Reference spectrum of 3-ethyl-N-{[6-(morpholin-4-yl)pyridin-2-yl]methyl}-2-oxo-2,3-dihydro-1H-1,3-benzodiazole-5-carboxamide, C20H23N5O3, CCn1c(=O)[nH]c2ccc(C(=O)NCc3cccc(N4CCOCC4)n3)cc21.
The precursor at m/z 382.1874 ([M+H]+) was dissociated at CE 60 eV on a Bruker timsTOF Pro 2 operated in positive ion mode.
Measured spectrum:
105.0455|13; 133.0406|28; 133.0768|10; 146.0483|19; 161.0354|23; 161.0719|100; 177.1030|10; 189.0665|48
Ion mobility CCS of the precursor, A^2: 197.9
